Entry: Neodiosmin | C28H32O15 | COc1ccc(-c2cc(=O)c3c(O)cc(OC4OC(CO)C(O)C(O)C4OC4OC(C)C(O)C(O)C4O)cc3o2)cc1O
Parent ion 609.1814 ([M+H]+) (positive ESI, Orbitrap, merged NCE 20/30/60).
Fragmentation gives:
258.052 4 C14H10O5+
286.047 40 C15H10O6+
301.071 100 C16H13O6+
